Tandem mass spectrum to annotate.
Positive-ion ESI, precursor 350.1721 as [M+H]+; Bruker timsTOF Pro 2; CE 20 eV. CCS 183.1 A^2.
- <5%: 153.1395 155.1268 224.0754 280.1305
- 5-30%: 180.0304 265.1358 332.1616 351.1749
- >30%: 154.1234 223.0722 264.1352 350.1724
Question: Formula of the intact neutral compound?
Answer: C17H23N3O5
Question: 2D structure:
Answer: CCCN1CCN(C(=O)c2cccn(CC(=O)O)c2=O)C(C)(C)C1=O
